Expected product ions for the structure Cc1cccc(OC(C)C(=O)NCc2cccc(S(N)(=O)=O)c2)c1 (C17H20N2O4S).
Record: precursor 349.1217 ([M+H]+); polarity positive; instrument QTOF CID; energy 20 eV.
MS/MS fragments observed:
# s [30-100%]
135.081 [C9H11O+] 170.028 [C7H8NO2S+]
# m [5-30%]
121.065 [C8H9O+] 160.076 [C10H10NO+] 187.055 197.097 213.070 224.038 [C10H10NO3S+] 241.065 [C10H13N2O3S+] 304.102 [C16H18NO3S+] 332.097 [C17H18NO4S+] 349.122 [C17H21N2O4S+]
